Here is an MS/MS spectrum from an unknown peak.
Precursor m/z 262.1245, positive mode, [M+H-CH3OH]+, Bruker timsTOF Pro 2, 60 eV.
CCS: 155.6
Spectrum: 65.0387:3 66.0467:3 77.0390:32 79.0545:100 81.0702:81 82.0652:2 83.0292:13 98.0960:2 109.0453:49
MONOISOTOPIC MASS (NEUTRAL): 293.1427
What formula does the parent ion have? C15H17FNO2+
Main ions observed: 109.0453 C7H6F+; 81.0702 C6H9+; 79.0545 C6H7+; 77.0390 C6H5+; 65.0387 C5H5+
m/z 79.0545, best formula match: C6H7+
To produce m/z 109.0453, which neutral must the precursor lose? C8H11NO2
Any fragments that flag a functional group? 109.0453 = fluorobenzyl, 77.0390 = phenyl
What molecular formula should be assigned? C16H20FNO3
Determine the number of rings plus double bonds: 7
Functional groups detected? ester; amide; methoxy; benzene ring; aryl fluoride
SMILES: COC(=O)C1CCCCC1NC(=O)Cc1ccccc1F
